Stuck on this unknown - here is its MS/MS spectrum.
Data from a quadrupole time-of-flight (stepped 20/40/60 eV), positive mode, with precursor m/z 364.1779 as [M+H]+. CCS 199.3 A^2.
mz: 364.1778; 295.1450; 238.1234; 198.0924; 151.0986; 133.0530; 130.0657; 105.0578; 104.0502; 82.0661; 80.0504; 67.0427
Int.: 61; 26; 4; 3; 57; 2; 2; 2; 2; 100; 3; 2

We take [M+H]+, so the intact neutral weighs 364.1779 - 1.0073 = 363.1706 Da.
Elemental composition C20H21N5O2 (+3.0 ppm, RDBE 13), picked from 54 formulas within 10 ppm.
Main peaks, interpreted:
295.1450 C18H19N2O2+, loss of C2H3N3
151.0986 C7H11N4+, loss of C13H11NO2
82.0661 C5H8N+, loss of C15H14N4O2
Parts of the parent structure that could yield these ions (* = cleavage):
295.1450 *C1CCN(CC(=O)Nc2ccc(Oc3ccccc3)cc2)C1
151.0986 *CN1CCC(n2cncn2)C1
82.0661 *CN1CCC(*)C1
Our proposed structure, O=C(CN1CCC(n2cncn2)C1)Nc1ccc(Oc2ccccc2)cc1, matches the formula C20H21N5O2.
